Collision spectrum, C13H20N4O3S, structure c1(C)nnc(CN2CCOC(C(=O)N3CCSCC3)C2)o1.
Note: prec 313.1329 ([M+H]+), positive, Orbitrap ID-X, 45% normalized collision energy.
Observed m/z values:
164.082 / 100 C8H10N3O+
150.066 / 64 C7H8N3O+
165.090 / 49 C8H11N3O+
138.066 / 29 C6H8N3O+
313.133 / 7 C13H21N4O3S+
109.039 / 5 C5H5N2O+
197.079 / 4 C8H11N3O3+
174.038 / 4
